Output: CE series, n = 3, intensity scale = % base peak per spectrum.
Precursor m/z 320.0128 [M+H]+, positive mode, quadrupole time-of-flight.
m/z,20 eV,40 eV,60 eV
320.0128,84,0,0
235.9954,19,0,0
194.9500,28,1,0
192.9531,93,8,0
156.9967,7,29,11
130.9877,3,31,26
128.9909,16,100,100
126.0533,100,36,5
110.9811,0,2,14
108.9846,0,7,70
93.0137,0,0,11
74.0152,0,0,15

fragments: 235.9954 C8H8ClFNO2S+; 192.9531 C6H3ClFO2S+; 126.0533 C4H7F3N+; 93.0137 C6H2F+; 74.0152 C6H2+
formula: C10H10ClF4NO2S
smiles: CN(CCC(F)(F)F)S(=O)(=O)c1cc(F)ccc1Cl
